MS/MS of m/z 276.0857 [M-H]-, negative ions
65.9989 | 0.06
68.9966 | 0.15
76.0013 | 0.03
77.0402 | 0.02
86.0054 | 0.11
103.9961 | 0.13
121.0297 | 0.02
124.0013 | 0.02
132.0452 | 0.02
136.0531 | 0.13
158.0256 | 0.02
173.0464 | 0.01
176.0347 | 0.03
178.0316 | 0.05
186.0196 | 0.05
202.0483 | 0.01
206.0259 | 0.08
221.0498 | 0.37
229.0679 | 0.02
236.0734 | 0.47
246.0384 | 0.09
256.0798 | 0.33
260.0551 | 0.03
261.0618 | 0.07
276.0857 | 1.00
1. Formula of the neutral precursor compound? C12H14F3NO3
2. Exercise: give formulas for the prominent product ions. 261.0618 C11H10F3NO3-; 256.0798 C12H12F2NO3-; 246.0384 C10H7F3NO3-; 236.0734 C12H11FNO3-; 221.0498 C11H8FNO3-; 136.0531 C8H8O2-; 76.0013 C2F2N-; 68.9966 CF3-
3. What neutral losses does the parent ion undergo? CH3 (a methyl radical) to 261.0618, FH (hydrogen fluoride) to 256.0798
4. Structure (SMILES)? COc1cc(C(=O)NCC(F)(F)F)cc(OC)c1C
5. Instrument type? Bruker timsTOF Pro 2
6. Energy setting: stepped 20/40/60 eV
7. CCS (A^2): 162.6
